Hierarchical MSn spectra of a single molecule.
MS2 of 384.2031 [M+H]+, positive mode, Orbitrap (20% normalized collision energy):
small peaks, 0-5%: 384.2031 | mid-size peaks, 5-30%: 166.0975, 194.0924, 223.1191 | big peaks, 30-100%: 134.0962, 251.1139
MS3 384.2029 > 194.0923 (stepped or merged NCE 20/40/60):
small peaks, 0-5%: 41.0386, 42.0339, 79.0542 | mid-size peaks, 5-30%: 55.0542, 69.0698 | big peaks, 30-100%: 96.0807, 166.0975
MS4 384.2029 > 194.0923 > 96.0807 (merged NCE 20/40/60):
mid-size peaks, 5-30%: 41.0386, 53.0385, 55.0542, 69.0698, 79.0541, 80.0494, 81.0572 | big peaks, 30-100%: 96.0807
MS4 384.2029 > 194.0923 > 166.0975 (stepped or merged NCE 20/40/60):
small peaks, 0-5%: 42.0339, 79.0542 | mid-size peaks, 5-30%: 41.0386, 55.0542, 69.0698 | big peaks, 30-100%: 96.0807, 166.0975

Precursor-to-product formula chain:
C20H26N5O3+ -(C11H14N2O)-> C9H12N3O2+ -(CO)-> C8H12N3O+
Formula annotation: C20H25N5O3. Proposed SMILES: C(=O)(CNC(=O)Cn1nc2n(c1=O)CCCCC2)N1CCc2ccccc2C1.
